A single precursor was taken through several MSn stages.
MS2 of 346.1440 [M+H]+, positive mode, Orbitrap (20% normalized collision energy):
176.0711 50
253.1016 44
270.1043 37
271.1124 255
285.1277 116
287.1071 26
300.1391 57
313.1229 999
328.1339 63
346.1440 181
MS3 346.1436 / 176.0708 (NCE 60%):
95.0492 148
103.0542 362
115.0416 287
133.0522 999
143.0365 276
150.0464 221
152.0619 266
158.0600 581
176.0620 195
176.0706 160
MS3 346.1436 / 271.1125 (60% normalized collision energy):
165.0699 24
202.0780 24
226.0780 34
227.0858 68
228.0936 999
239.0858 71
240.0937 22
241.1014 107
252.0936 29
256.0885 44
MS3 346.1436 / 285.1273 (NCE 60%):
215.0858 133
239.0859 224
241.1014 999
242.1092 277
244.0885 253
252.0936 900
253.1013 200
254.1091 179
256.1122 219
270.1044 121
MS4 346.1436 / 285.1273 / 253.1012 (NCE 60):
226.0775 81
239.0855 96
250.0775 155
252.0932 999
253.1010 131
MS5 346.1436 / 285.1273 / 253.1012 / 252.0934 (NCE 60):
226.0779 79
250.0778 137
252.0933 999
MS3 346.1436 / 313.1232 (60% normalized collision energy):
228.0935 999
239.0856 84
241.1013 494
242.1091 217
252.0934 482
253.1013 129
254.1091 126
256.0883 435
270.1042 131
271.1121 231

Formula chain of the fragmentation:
C22H20NO3+, minus C12H10O gives C10H10NO2+
C22H20NO3+, minus C2H5NO2 gives C20H15O+
C22H20NO3+, minus CH3NO2 gives C21H17O+, minus CH4O gives C20H13+, minus H gives C20H12+
C22H20NO3+, minus H3NO gives C22H17O2+
Question: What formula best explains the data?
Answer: C22H19NO3
Question: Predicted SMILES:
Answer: COc1ccc(C=CC(=O)NO)c(-c2ccc(-c3ccccc3)cc2)c1
Question: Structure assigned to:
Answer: HDAC8-IN-1
